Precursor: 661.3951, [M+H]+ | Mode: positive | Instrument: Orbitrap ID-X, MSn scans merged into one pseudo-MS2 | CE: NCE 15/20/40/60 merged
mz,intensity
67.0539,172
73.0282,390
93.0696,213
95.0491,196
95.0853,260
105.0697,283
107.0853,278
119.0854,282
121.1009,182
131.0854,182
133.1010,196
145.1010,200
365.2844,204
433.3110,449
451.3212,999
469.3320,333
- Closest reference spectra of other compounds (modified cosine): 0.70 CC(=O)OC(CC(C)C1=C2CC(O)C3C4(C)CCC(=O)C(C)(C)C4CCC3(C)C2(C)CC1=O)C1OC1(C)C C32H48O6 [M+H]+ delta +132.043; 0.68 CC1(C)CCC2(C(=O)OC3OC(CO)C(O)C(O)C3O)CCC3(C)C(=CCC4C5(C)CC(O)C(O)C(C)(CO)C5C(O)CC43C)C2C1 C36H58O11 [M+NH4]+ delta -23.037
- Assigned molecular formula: C37H56O10
- What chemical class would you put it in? Cycloartanols and derivatives
- Chemical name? 26-Deoxyactein
- Annotation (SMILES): CC(=O)OC1CC23CC24CCC(OC2OCC(O)C(O)C2O)C(C)(C)C4CCC3C2(C)CC3OC4(CC(C)C3C12C)OCC1(C)OC14
- Commonly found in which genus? Actaea
